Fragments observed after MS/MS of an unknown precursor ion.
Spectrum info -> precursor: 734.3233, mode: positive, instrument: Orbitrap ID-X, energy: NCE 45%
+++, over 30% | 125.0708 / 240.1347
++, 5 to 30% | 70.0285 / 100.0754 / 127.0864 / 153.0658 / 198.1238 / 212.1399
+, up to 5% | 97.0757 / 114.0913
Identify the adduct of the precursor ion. [M+H]+
Annotate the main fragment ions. 240.1347 C11H18N3O3+, 127.0864 C6H11N2O+, 125.0708 C6H9N2O+
Signature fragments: 100.0754 = methylene-morpholinium
Formula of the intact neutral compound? C40H49Cl2N5O4
What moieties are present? amide; tertiary amine; urea; benzene ring; piperazine; morpholine; aryl chloride
Resolved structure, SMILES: CCOc1cc(C(C)(C)C)ccc1C1=NC(C)(c2ccc(Cl)cc2)C(C)(c2ccc(Cl)cc2)N1C(=O)N1CCN(CC(=O)N2CCOCC2)CC1
